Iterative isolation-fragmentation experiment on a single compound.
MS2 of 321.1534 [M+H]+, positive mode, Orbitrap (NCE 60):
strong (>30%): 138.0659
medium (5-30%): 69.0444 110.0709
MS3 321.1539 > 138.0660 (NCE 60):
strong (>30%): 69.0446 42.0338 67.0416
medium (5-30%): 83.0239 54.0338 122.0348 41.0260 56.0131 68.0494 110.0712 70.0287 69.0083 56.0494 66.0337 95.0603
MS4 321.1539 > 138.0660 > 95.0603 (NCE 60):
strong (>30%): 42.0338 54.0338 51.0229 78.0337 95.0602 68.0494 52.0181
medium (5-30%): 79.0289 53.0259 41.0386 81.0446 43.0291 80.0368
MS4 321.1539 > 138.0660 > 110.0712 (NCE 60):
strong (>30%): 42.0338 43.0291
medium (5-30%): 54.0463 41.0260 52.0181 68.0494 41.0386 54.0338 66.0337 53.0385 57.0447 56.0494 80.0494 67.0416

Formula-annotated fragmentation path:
C13H20F3N4O2+ -(C7H12F3NO)-> C6H8N3O+ -(CHNO)-> C5H7N2+
C13H20F3N4O2+ -(C7H12F3NO)-> C6H8N3O+ -(CO)-> C5H8N3+
- what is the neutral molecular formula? C13H19F3N4O2
- In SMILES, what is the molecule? Cc1cc(NC(=O)N2CCCC(O)(C(F)(F)F)CC2)n(C)n1
- Record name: N-(1,3-dimethyl-1H-pyrazol-5-yl)-4-hydroxy-4-(trifluoromethyl)azepane-1-carboxamide
